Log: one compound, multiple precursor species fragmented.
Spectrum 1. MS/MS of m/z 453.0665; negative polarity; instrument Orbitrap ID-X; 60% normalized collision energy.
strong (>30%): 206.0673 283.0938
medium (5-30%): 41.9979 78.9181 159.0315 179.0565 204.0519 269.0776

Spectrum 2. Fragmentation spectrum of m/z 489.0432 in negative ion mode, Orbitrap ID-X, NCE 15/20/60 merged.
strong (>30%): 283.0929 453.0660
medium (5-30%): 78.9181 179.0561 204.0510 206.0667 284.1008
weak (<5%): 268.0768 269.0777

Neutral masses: 454.0738 from 453.0665 as [M-H]-, 454.0738 from 489.0432 as [M+Cl]-.
Question: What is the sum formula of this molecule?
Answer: C20H19BrN6O2
Question: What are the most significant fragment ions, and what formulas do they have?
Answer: from the [M-H]- precursor, 283.0938 C13H11N6O2-; 206.0673 C8H8N5O2-; 204.0519 C8H6N5O2-; 179.0565 C7H7N4O2-; 41.9979 CNO-
Question: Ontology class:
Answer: Imidazopyrimidines / Purines and purine derivatives
Question: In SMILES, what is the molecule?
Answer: Cn1c(=O)c2c(nc(NCc3cccnc3)n2Cc2cccc(Br)c2)n(C)c1=O
